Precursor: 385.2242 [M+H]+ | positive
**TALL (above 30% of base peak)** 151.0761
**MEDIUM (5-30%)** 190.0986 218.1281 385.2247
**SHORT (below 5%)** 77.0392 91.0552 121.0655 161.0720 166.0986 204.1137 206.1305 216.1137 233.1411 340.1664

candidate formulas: C15H34Cl2N6O (-0.5 ppm), C21H28N4O3 (+2.0 ppm), C19H25FN8 (-4.4 ppm), C21H28F4N2 (-5.0 ppm); 59 CHNOPSFCl formulas within 10 ppm
formula: C21H28N4O3
diagnostic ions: 91.0552 = benzyl/tropylium
smiles: COc1cc(CN2CCC(Nc3ccc(C(=O)N(C)C)cn3)C2)cc(OC)c1
instrument: Bruker timsTOF Pro 2
collision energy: 40 eV
ccs: 193.4
